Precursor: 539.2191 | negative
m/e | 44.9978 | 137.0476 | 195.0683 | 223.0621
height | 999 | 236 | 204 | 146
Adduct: [M+HCOO]-
Neutral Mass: 494.2206
Formula: C31H30N2O4
Fragments: 195.0683 C13H9NO-
Smiles: Cc1ccc(C(NC(=O)Cc2ccc3oc(C(O)c4c(C)noc4C)cc3c2)c2ccccc2)c(C)c1
Instrument: Orbitrap ID-X
Collision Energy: NCE 60%
